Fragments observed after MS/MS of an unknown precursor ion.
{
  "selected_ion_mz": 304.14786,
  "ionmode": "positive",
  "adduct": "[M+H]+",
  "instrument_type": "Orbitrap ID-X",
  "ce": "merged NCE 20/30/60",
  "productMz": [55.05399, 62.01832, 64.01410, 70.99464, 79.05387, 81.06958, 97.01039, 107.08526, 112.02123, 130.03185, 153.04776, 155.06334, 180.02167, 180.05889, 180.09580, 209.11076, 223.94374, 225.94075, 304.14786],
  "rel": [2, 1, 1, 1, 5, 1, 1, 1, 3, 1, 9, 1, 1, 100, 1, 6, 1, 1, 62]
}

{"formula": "C16H21N3OS", "smiles": "C1CCCC1CCC(=O)Nc1nc2nc(C)cc(C)c2s1"}
